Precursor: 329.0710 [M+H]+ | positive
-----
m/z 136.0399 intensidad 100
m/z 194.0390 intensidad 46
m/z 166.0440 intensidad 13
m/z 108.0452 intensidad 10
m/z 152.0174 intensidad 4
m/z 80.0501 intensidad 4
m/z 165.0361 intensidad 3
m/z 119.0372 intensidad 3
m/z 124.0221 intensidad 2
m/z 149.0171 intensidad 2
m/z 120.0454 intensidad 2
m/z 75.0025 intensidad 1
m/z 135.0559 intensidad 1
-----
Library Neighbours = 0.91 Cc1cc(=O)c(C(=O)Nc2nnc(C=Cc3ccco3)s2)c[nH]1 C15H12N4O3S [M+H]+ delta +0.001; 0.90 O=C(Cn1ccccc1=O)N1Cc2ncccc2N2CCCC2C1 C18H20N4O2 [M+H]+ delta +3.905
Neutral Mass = 328.0630
Formula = C15H12N4O3S
Groups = amide; pyridine; furan
Smiles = Cc1ccc(C(=O)Nc2nnc(C=Cc3ccco3)s2)c(=O)[nH]1
Instrument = Bruker timsTOF Pro 2
Collision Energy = 40 eV
Ccs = 176.2
